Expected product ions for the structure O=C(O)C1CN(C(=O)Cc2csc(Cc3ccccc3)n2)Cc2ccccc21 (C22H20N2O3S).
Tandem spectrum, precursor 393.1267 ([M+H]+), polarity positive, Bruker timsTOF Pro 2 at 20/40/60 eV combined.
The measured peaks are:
strong (>30%): 91.0550 [C7H7+] 132.0819 [C9H10N+] 188.0537 [C11H10NS+] 393.1278 [C22H21N2O3S+]
medium (5-30%): 70.9954 130.0662 [C9H8N+] 178.0872 [C10H12NO2+] 216.0483 [C12H10NOS+] 234.0586 347.1199 [C21H19N2OS+]
weak (<5%): 115.0553 [C9H7+] 117.0580 [C8H7N+] 190.0510 [C10H8NO3+]
CCS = 192.2
